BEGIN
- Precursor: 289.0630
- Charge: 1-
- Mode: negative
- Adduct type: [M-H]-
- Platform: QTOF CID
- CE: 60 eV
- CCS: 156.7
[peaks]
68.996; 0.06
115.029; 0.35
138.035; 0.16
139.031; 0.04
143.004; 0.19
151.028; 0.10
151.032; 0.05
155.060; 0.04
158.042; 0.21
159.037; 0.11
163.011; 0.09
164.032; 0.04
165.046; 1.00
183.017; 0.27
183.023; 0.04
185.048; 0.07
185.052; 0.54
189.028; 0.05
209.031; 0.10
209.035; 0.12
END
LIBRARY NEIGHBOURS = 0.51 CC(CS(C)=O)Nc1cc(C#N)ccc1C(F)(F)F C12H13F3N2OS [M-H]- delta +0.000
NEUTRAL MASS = 290.0701
CANDIDATE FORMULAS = C12H13F3N2OS (+0.7 ppm), C7H17ClFN4O3P (-2.8 ppm), C17H10N2O3 (+3.9 ppm), C9H21Cl2N2O2P (-5.1 ppm); 56 CHNOPSFCl formulas within 10 ppm
FORMULA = C12H13F3N2OS
FRAGMENTS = 185.052 C11H6FN2-; 183.017 C8H2F3N2-; 163.011 C8HF2N2-; 155.060 C10H7N2-; 138.035 C10H4N-; 115.029 C7H3N2-; 68.996 CF3-
RDBE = 6
GROUPS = aniline nitrogen; nitrile; benzene ring; trifluoromethyl
SMILES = N(CC(C)S(C)=O)c1cc(C#N)ccc1C(F)(F)F
